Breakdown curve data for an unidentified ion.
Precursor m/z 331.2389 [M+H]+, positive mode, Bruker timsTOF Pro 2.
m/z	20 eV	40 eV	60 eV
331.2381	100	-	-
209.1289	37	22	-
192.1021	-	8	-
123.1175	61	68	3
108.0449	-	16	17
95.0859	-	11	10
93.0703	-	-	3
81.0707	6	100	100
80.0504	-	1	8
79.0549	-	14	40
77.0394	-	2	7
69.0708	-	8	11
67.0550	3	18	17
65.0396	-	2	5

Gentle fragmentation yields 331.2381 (C20H31N2O2+) as the main ion, while stronger fragmentation makes 81.0707 (C6H9+) the main ion.
List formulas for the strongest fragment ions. 209.1289 C11H17N2O2+; 123.1175 C9H15+; 108.0449 C6H6NO+; 95.0859 C7H11+; 81.0707 C6H9+; 79.0549 C6H7+; 69.0708 C5H9+; 67.0550 C5H7+. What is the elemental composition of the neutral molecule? C20H30N2O2. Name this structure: rac-(1R,5S)-7,7-dimethyl-N-({3-[(oxolan-3-yl)methoxy]pyridin-4-yl}methyl)bicyclo[3.2.0]heptan-6-amine. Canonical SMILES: CC1(C)C2CCCC2C1NCc1ccncc1OCC1CCOC1.
